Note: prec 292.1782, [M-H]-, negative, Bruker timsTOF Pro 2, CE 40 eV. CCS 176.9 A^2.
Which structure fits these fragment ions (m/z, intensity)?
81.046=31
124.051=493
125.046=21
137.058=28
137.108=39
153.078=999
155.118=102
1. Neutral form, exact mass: 293.1852
2. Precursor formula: C14H22N5O2-
3. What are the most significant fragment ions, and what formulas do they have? 155.118 C8H15N2O-; 153.078 C6H9N4O-; 124.051 C5H6N3O-
4. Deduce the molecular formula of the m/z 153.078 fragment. C6H9N4O-
5. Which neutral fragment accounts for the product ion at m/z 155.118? C6H7N3O
6. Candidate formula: C14H23N5O2
7. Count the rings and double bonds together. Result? 6
8. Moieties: urea
9. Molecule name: 3-[(4-cyclopropyl-5-oxo-4,5-dihydro-1H-1,2,4-triazol-3-yl)methyl]-1-[(1r,4r)-4-methylcyclohexyl]urea
10. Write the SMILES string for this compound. C1(C)CCC(NC(=O)NCc2n[nH]c(=O)n2C2CC2)CC1
